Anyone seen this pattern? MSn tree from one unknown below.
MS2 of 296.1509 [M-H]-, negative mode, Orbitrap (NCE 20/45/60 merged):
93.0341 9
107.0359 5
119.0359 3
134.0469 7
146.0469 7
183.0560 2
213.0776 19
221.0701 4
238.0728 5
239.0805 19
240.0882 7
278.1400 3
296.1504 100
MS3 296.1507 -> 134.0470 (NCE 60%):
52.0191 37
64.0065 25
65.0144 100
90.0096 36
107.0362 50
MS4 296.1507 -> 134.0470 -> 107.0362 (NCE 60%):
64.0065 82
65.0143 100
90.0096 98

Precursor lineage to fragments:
C16H18N5O- -(C11H14O)-> C5H4N5- -(CHN)-> C4H3N4-
FORMULA: C16H19N5O
NAME: 2OH-BNPP1
SMILES: CC(C)(C)n1nc(Cc2ccccc2O)c2c(N)ncnc21
